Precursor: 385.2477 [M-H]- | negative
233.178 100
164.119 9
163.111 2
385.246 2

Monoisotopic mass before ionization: 386.2543
Neutral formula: C19H30N8O
Propose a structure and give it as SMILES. CC(NC(=O)N1CCCC(c2n[nH]c(C3CCCCC3)n2)C1)c1nncn1C
Which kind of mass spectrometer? Bruker timsTOF Pro 2
Which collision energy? 20/40/60 eV combined
Collision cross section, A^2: 198.0
